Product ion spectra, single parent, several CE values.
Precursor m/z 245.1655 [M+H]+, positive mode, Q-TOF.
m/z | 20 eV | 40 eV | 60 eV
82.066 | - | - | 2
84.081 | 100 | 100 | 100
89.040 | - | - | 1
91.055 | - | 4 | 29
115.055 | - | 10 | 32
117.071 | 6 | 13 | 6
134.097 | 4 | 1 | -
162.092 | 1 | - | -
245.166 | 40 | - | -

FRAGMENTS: 117.071 C9H9+; 115.055 C9H7+; 91.055 C7H7+; 84.081 C5H10N+
FORMULA: C15H20N2O
SMILES: O=C(NCC1Cc2ccccc21)C1CCCCN1
